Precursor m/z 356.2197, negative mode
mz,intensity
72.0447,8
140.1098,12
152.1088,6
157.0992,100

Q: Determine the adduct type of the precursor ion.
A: [M+HCOO]-
Q: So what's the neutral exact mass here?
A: 311.2209
Q: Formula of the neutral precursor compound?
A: C16H29N3O3
Q: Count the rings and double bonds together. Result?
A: 4
Q: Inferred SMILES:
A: CCCNC(=O)C1CCCN(CC(=O)NC2CCOCC2)C1
Q: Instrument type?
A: Bruker timsTOF Pro 2
Q: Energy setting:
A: 60 eV
Q: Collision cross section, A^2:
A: 187.5
